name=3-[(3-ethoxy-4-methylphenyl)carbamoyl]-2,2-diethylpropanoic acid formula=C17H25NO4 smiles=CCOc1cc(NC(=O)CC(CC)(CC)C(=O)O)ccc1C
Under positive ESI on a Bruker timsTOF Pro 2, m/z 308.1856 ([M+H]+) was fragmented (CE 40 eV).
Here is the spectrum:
150.092 100 C9H12NO+
122.060 32 C7H8NO+
135.081 25 C9H11O+
152.107 18 C9H14NO+
124.076 17 C7H10NO+
91.055 12 C7H7+
178.087 11 C10H12NO2+
79.054 7 C6H7+
220.170 7 C14H22NO+
83.085 5 C6H11+
107.049 5 C7H7O+
108.045 5 C6H6NO+
85.101 5 C6H13+
105.071 4 C8H9+
109.053 3 C6H7NO+
77.039 3 C6H5+
104.050 3 C7H6N+
95.050 3 C6H7O+
117.058 2 C8H7N+
94.064 2 C6H8N+
CCS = 179.2
